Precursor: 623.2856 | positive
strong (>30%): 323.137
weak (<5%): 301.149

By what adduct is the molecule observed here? [2M+Na]+
Anyone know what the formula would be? C17H20N2O3
Give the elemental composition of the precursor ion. C34H40N4NaO6+
Major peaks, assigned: 323.137 C17H20N2NaO3+
MS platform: Bruker timsTOF Pro 2
Collision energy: 20 eV
CCS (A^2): 255.2
